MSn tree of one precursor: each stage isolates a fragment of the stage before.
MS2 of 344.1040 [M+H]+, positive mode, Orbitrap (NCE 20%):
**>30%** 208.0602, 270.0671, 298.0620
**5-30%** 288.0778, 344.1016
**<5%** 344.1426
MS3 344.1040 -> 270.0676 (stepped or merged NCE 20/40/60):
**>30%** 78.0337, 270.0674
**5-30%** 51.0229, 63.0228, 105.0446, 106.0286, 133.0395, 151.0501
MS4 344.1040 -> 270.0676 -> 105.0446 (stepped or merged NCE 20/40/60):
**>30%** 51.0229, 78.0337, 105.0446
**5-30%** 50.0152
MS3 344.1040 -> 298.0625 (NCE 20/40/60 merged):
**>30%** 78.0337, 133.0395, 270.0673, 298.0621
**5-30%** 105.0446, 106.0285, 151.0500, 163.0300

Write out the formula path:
C17H15FN3O4+ -(C3H6O2)-> C14H9FN3O2+
C17H15FN3O4+ -(C2H6O)-> C15H9FN3O3+
Formula: C17H14FN3O4
Smiles: c1ccc(-c2noc(-c3ccc(=O)n(CC(=O)OCC)c3)n2)c(F)c1
